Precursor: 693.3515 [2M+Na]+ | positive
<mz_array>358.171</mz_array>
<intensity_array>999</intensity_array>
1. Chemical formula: C18H23F2N3O
2. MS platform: Bruker timsTOF Pro 2
3. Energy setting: 40 eV
4. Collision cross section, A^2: 263.9
